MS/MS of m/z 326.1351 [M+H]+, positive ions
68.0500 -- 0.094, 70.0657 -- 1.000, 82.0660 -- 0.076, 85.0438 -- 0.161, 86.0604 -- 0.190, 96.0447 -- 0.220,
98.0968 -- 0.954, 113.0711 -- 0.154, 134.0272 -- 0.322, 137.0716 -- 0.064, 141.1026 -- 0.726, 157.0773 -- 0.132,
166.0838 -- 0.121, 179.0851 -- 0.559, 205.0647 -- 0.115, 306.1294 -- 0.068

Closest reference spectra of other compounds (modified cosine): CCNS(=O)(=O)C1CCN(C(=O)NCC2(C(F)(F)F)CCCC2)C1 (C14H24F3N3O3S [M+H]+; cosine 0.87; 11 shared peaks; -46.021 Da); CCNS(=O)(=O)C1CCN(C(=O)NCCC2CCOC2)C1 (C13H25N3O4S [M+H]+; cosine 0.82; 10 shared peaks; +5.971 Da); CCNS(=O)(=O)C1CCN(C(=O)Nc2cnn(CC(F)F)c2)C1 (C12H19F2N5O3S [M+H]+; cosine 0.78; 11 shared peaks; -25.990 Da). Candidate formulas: C13H25FNO3PS (+0.4 ppm), C12H21F2N3O3S (+2.0 ppm), C15H17F6N (+4.0 ppm), C9H19F4N3O5 (+5.4 ppm), C10H20F5N3OS (+9.5 ppm); 46 CHNOPSFCl formulas within 10 ppm. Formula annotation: C12H21F2N3O3S. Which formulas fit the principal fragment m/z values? 179.0851 C6H15N2O2S+; 141.1026 C7H13N2O+; 134.0272 C4H8NO2S+; 96.0447 C5H6NO+; 70.0657 C4H8N+. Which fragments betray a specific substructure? 70.0657 = pyrrolinium (proline/pyrrolidine immonium). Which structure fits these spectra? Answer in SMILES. O=S(=O)(NCC)C1CCN(C(=O)NCC2(C(F)F)CC2)C1. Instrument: Bruker timsTOF Pro 2. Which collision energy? 40 eV. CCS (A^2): 170.2.
